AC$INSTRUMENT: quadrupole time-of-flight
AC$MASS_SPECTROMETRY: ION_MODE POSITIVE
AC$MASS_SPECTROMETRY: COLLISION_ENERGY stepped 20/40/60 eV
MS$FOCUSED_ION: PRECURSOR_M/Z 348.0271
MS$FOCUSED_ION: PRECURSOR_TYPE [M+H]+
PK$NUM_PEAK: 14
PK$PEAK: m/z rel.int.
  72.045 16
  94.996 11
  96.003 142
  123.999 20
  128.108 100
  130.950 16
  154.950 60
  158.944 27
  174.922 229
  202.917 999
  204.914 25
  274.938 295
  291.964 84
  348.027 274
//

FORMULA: C13H18BrNO3S
SMILES: CCC(C)NC(=O)CCS(=O)(=O)c1cccc(Br)c1
